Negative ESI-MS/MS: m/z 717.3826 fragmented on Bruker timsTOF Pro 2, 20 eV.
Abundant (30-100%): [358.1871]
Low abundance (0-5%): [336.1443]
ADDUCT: [2M-H]-
FORMULA: C18H25N5O3
PRECURSOR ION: C36H49N10O6-
FRAGMENTS: 358.1871 C18H24N5O3-
